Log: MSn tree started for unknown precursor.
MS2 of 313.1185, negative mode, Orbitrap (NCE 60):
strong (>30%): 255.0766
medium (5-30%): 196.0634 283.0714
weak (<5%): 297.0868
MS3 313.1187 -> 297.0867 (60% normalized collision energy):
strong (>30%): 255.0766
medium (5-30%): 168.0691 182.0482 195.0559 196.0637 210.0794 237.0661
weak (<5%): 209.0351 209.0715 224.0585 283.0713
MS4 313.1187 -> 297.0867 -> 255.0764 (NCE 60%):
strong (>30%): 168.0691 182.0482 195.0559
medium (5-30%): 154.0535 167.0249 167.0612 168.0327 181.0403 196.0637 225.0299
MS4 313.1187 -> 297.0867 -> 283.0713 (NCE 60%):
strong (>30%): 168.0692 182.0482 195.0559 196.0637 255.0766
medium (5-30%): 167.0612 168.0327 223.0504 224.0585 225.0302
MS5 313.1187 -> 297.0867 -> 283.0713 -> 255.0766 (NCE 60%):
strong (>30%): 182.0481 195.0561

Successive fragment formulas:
C17H17N2O4- -(CH4)-> C16H13N2O4- -(C2H2O)-> C14H11N2O3-
C17H17N2O4- -(CH4)-> C16H13N2O4- -(CH2)-> C15H11N2O4- -(CO)-> C14H11N2O3-
adduct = [M-H]-
formula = C17H18N2O4
smiles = CCc1c(C(=O)OC)ncc2[nH]c3cc(OC)c(OC)cc3c12
name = DMCM
